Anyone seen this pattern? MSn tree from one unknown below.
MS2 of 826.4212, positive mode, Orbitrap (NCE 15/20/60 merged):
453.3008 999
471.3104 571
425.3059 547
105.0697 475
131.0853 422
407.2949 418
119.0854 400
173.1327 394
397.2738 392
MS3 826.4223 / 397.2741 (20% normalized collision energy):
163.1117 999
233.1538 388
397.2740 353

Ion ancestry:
C41H64NO16+, minus C15H27NO13 gives C26H37O3+
1. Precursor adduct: [M+NH4]+
2. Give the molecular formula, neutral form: C41H60O16
3. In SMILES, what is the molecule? C1(=C)CCC2(C(=O)OC3OC(CO)C(O)C(O)C3O)CCC3(C)C(=CCC4C5(C)CC(O)C(OC6OC(C(=O)O)C(O)C(O)C6O)C(C)(C=O)C5CCC43C)C2C1
